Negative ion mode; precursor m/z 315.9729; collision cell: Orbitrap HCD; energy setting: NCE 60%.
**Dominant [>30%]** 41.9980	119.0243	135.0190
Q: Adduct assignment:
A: [M-H]-
Q: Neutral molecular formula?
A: C13H8BrN3O2
Q: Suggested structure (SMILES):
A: c1c[nH]c(=O)c(-c2nc(-c3ccccc3Br)no2)c1
Q: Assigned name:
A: 3-[3-(2-BROMOPHENYL)-1,2,4-OXADIAZOL-5-YL]-1,2-DIHYDROPYRIDIN-2-ONE
